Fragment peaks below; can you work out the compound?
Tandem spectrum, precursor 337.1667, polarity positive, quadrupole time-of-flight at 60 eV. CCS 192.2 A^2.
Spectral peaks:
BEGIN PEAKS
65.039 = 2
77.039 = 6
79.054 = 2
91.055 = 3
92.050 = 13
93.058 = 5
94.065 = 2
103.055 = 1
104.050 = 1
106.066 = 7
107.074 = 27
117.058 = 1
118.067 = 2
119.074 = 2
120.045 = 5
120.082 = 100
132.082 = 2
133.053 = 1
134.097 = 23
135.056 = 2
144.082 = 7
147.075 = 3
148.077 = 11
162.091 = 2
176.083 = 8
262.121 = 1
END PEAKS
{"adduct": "[M+H]+", "formula": "C19H20N4O2", "rdbe": "12", "groups": "ester, benzene ring, pyridine", "smiles": "Cc1ccc(C(=O)Oc2ccc(-c3ncn(C)n3)cc2)c(C(C)C)n1"}
